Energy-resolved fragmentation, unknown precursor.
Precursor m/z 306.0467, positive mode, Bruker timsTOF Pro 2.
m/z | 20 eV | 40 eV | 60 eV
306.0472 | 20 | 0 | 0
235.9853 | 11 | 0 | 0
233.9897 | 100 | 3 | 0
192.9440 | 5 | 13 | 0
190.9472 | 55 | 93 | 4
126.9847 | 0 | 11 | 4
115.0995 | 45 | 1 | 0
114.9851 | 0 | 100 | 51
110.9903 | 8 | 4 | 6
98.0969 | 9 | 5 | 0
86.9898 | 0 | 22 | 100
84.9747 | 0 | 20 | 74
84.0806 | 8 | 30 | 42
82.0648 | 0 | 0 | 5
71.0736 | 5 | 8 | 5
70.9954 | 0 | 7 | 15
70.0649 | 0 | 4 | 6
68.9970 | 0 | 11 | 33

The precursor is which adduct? [M+H]+. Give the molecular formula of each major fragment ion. 235.9853 C10H6NO2S2+; 233.9897 C7H8NO4S2+; 190.9472 C5H3O4S2+; 126.9847 C5H3O2S+; 115.0995 C6H13NO+; 114.9851 C4H3O2S+; 84.0806 C5H10N+. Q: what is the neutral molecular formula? C11H15NO5S2. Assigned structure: CC1OCCN(S(=O)(=O)c2ccc(C(=O)O)s2)C1C. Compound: 5-[(2,3-dimethylmorpholin-4-yl)sulfonyl]thiophene-2-carboxylic acid.
